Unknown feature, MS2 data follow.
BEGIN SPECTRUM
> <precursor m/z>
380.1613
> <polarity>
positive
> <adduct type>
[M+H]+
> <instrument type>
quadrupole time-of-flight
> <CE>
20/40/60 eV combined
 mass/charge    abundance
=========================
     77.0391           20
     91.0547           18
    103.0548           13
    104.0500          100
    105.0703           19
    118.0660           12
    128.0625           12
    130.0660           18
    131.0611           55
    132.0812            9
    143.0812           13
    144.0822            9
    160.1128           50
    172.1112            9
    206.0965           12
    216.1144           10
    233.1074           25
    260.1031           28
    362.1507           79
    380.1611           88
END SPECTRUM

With [M+H]+ as the ion type, we get M = 380.1613 - 1.0073 = 379.1540.
Considering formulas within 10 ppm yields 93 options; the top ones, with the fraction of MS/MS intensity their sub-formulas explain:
C12H23FN7O4P +1.9 ppm, 100%
C21H21N3O4 +2.2 ppm, 100%
C11H22FN9O3S -2.7 ppm, 100%
C11H19F2N9O4 +3.2 ppm, 100%
Fragment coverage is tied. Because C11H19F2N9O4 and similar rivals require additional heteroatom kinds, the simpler C21H21N3O4 is chosen (+2.2 ppm; RDBE 13).
Taking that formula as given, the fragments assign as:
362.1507 C21H20N3O3+, loss of water (H2O)
260.1031 C13H14N3O3+, loss of C8H8O
160.1128 C11H14N+, loss of C10H8N2O4
131.0611 C8H7N2+, loss of C13H15NO4
104.0500 C7H6N+, loss of C14H16N2O4
The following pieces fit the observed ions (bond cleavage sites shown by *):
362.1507 *C(C)CN(CC(*)c1ccccc1)C(=O)Cn1nc(-c2ccccc2)oc1=O
260.1031 *C(C)CN(*)C(=O)Cn1nc(-c2ccccc2)oc1=O
Confirmed: CC1CN(C(=O)Cn2nc(-c3ccccc3)oc2=O)CC(c2ccccc2)O1 (C21H21N3O4).
